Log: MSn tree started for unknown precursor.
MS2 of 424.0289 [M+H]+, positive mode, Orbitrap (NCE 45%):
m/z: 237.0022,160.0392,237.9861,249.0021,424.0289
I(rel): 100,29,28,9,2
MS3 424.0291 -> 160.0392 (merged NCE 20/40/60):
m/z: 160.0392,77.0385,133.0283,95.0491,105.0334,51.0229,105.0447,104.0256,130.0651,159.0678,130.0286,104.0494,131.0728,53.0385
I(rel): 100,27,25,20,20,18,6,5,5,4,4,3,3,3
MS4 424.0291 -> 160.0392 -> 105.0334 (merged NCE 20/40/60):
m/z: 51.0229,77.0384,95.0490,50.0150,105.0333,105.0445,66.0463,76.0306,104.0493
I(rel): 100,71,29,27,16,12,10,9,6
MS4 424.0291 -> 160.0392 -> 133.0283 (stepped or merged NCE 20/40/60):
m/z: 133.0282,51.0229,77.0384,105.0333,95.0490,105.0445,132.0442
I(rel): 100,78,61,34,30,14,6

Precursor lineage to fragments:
C20H15BrN3O3+ -(C11H9BrN2O)-> C9H6NO2+ -(C2HNO)-> C7H5O+
C20H15BrN3O3+ -(C11H9BrN2O)-> C9H6NO2+ -(CHN)-> C8H5O2+
{"formula": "C20H14BrN3O3", "smiles": "Cc1cc(NC(=O)CN2C(=O)c3ccccc3C2=O)c2cc(Br)ccc2n1"}
